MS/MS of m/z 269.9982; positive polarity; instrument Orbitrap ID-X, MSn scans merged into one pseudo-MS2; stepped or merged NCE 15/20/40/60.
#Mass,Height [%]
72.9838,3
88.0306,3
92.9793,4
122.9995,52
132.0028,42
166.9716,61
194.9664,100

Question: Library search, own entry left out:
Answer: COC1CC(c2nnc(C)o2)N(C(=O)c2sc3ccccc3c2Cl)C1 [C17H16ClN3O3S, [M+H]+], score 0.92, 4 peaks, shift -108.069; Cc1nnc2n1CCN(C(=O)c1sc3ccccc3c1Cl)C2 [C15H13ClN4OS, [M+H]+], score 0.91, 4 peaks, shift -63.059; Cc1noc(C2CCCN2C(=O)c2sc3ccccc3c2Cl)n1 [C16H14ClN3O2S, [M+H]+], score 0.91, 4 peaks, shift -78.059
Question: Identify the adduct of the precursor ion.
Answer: [M+H]+
Question: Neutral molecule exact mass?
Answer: 268.9913
Question: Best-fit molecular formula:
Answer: C11H8ClNO3S
Question: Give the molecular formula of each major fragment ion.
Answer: 194.9664 C9H4ClOS+; 166.9716 C8H4ClS+; 132.0028 C8H4S+
Question: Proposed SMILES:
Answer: O=C(O)CNC(=O)c1sc2ccccc2c1Cl
